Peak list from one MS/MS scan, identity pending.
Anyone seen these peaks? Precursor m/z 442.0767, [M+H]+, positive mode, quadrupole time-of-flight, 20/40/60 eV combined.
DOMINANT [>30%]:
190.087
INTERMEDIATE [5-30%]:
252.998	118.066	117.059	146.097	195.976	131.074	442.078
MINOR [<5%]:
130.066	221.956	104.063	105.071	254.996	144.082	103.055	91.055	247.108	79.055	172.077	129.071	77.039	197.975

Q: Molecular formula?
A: C21H20BrN3O3
Q: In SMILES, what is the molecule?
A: c1(C(C)N(C)C(=O)c2cc3cc(Br)ccc3[nH]2)cccc(N2CCOC2=O)c1
